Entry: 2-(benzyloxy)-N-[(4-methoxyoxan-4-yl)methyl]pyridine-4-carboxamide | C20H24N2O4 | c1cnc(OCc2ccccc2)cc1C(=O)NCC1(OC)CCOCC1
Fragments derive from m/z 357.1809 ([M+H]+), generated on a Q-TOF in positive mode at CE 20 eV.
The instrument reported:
strong (>30%): 91.0546 [C7H7+]
medium (5-30%): 235.1082 [C12H15N2O3+] 325.1552 [C19H21N2O3+] 357.1814 [C20H25N2O4+]
weak (<5%): 97.0651 [C6H9O+] 205.0977 [C11H13N2O2+] 212.0713 [C13H10NO2+] 233.0928 [C12H13N2O3+] 295.1448 [C18H19N2O2+]
